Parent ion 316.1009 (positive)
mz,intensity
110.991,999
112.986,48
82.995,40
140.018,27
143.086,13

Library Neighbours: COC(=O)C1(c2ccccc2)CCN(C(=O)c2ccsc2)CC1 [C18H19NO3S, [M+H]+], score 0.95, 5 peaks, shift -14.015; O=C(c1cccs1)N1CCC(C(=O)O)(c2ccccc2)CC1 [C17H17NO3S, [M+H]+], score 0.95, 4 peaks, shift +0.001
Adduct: [M+H]+
Formula: C17H17NO3S
Precursor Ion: C17H18NO3S+
Rdbe: 10
Smiles: O=C(c1ccsc1)N1CCC(C(=O)O)(c2ccccc2)CC1
Instrument: Bruker timsTOF Pro 2
Collision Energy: 40 eV
Ccs: 173.4
